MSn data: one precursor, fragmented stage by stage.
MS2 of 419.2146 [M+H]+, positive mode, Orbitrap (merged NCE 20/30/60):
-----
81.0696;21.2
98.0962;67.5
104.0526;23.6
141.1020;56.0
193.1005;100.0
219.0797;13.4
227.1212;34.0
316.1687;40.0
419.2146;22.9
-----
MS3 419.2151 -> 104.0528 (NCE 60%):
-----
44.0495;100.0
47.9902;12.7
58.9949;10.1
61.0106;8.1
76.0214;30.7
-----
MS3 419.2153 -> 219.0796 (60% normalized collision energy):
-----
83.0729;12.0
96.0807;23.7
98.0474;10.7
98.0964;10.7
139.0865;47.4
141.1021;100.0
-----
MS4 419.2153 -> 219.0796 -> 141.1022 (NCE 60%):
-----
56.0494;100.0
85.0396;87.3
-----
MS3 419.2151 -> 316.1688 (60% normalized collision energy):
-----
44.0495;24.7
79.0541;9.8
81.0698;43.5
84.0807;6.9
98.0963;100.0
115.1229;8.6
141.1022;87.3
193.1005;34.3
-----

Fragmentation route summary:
C18H35N4O3S2+ -(C14H25N3O3S)-> C4H10NS+
C18H35N4O3S2+ -(C10H20N2S)-> C8H15N2O3S+ -(CH2O2S)-> C7H13N2O+
C18H35N4O3S2+ -(C4H9NS)-> C14H26N3O3S+
- Molecular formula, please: C18H34N4O3S2
- SMILES: CS(=O)(=O)NCC1CCCCN1C(=O)NCC1(N2CCSCC2)CCCC1
